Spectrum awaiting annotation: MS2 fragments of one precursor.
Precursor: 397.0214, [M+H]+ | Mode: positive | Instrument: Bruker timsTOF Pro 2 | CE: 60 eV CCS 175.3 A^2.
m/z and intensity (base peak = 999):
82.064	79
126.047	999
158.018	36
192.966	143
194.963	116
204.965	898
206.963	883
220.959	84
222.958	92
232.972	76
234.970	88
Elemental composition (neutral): C16H17BrN2O3S. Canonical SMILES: NC(=O)C1CCN(S(=O)(=O)c2ccc(Br)c3ccccc23)CC1.
